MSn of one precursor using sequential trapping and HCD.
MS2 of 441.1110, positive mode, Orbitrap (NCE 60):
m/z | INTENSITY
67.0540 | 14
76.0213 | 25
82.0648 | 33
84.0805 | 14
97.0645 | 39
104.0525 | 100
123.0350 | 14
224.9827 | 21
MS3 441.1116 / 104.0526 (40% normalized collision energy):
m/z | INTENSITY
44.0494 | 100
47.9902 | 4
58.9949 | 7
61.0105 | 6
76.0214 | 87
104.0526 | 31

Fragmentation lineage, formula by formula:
C17H24F3N2O4S2+, minus C13H14F3NO4S gives C4H10NS+
adduct: [M+H]+
formula: C17H23F3N2O4S2
smiles: O=S(=O)(NCC1(N2CCSCC2)CCOCC1)c1ccccc1OC(F)(F)F
